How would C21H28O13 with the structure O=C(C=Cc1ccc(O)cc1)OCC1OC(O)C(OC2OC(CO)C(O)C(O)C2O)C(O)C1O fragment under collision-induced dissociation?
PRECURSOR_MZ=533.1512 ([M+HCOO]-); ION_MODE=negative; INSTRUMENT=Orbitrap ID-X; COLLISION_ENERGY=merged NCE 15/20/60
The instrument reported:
- tall (over 30%): 85.0292 / 113.0245 / 145.0295 / 265.0708 / 325.0910
- medium (5 to 30%): 71.0136 / 95.0137 / 119.0501 / 161.0457 / 161.0608 / 163.0401 / 235.0605
